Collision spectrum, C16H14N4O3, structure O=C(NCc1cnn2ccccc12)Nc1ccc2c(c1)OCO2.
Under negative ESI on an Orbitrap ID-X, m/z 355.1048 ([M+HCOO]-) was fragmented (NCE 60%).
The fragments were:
HIGH, > 30 %	44.9977 [CHO2-]
MID, 5–30 %	65.9981 95.0134 107.0374 108.0451 [C6H6NO-] 134.0245 [C7H4NO2-] 136.0401 [C7H6NO2-] 204.1143
LOW, ≤ 5 %	93.0342 [C6H5O-] 152.0350 [C7H6NO3-]
